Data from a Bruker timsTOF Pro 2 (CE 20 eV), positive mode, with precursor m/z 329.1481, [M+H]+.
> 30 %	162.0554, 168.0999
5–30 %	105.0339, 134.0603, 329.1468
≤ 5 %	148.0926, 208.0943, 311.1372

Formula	C16H19F3N2O2
Groups	amide; benzene ring; pyrrolidine; trifluoromethyl
Smiles	CC1(C)C(C(F)(F)F)CCN1C(=O)CNC(=O)c1ccccc1
